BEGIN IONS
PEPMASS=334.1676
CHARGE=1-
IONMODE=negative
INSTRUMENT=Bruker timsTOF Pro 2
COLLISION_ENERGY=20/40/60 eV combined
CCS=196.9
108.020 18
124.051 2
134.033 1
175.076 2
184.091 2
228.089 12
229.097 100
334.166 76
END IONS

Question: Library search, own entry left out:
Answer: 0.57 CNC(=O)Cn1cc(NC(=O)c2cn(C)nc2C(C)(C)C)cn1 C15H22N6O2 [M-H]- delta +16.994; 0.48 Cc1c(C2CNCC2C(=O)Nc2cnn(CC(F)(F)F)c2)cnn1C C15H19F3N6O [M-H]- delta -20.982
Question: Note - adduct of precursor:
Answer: [M-H]-
Question: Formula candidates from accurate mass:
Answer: C19H21N5O (+0.8 ppm), C13H23F2N5O3 (-6.0 ppm), C13H25F4NO4 (+8.7 ppm), C11H22FN7O4 (+9.4 ppm); 28 CHNOPSFCl formulas within 10 ppm
Question: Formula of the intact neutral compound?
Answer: C19H21N5O
Question: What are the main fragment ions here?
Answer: 229.097 C11H11N5O-, 228.089 C11H10N5O-, 108.020 C4H2N3O-
Question: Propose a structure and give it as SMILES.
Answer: CC(c1ccccc1)n1cc(NC(=O)c2cn(C)nc2C2CC2)cn1
